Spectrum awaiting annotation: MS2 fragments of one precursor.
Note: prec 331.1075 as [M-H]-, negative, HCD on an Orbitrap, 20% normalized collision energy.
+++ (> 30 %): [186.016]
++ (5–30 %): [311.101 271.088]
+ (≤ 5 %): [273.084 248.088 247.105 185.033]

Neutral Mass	332.1148
Precursor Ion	C15H15F4N2O2-
Fragments	311.101 C15H14F3N2O2-; 271.088 C15H12FN2O2-; 248.088 C14H12F2NO-
Neutral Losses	FH (hydrogen fluoride) to 311.101
Formula	C15H16F4N2O2
Rdbe	7
Groups	amide; benzene ring; aryl fluoride
Smiles	NC(=O)C1(CNC(=O)C(F)(F)c2c(F)cccc2F)CCCC1
